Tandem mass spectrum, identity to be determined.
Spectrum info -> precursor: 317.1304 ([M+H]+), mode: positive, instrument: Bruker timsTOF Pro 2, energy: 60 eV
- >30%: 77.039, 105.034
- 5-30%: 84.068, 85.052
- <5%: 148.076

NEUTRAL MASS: 316.1223
PRECURSOR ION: C17H18FN2O3+
FRAGMENTS: 105.034 C7H5O+; 85.052 C4H7NO+; 84.068 C4H8N2+; 77.039 C6H5+
DIAGNOSTIC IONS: 105.034 = benzoyl; 77.039 = phenyl
FORMULA: C17H17FN2O3
RDBE: 10
GROUPS: amide, benzene ring, aryl fluoride
SMILES: c1ccc(OCC(=O)NCCNC(=O)c2ccccc2)c(F)c1
